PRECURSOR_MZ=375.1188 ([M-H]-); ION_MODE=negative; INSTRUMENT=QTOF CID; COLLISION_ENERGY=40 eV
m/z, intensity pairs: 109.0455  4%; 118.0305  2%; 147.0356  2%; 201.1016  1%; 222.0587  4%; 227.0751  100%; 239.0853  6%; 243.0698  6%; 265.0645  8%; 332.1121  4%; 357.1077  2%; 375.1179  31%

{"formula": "C19H21FN2O3S", "smiles": "Cc1cc(F)ccc1C(=O)Nc1ccc(S(=O)(=O)NC2CCCC2)cc1"}
